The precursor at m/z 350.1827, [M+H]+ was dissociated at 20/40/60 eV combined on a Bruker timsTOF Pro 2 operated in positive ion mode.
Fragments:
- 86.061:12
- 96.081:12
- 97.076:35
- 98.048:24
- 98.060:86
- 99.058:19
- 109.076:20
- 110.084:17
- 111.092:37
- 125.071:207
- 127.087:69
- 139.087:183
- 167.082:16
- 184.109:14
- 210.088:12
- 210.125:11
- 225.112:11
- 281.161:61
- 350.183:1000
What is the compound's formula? C16H23N5O4. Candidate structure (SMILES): Cc1nn(C)c(C)c1OCC(=O)NC1COCC1Oc1cnn(C)c1.
